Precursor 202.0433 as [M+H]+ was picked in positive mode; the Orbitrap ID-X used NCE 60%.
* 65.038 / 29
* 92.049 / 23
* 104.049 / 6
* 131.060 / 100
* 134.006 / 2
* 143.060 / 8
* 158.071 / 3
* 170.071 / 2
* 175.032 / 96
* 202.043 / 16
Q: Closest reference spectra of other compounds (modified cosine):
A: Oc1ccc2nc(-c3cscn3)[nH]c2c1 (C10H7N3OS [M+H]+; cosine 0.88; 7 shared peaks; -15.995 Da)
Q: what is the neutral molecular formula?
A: C10H7N3S
Q: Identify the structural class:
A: Organoheterocyclic compounds > Benzimidazoles
Q: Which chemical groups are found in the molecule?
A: benzene ring, imidazole, thiazole
Q: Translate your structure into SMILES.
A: c1ccc2[nH]c(-c3cscn3)nc2c1
Q: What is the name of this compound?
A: thiabendazole
